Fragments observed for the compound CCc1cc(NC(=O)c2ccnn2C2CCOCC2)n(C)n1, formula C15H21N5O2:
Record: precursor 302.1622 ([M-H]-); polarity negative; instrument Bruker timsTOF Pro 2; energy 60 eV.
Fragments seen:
Abundant: m/z 67.0312
Less abundant: m/z 124.0766	138.0361	119.0608	65.0153	109.0642	121.0762
Low abundance: m/z 66.0358	136.0198
CCS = 177.9
